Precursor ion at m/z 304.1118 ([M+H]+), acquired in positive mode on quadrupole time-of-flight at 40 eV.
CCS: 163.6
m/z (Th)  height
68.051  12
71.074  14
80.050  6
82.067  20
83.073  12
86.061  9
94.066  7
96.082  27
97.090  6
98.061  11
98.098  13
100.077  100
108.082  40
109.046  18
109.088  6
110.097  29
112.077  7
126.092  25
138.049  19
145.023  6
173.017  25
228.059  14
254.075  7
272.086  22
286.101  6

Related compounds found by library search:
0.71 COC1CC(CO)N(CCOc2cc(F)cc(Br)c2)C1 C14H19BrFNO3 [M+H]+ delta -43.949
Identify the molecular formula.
C14H19ClFNO3
Proposed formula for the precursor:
C14H20ClFNO3+
Which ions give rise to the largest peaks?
272.086 C13H16ClFNO2+, 173.017 C8H7ClFO+, 126.092 C7H12NO+, 110.097 C7H12N+, 109.046 C7H6F+, 100.077 C5H10NO+, 96.082 C6H10N+, 82.067 C5H8N+
Which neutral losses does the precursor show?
CH4O (methanol) to 272.086
Rings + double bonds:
5
Top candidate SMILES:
C(O)C1CC(OC)CN1CCOc1ccc(F)cc1Cl
